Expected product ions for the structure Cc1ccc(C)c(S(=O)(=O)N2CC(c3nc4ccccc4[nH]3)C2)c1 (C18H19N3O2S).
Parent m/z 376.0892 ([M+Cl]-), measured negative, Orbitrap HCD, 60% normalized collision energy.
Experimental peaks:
productMz:63.9618 | rel:190 | ion:O2S-; productMz:79.9806 | rel:66 | ion:H2NO2S-; productMz:120.0811 | rel:162; productMz:131.0607 | rel:147 | ion:C8H7N2-; productMz:143.0607 | rel:467 | ion:C9H7N2-; productMz:169.0320 | rel:309 | ion:C8H9O2S-; productMz:184.0427 | rel:1000 | ion:C8H10NO2S-; productMz:340.1121 | rel:67 | ion:C18H18N3O2S-
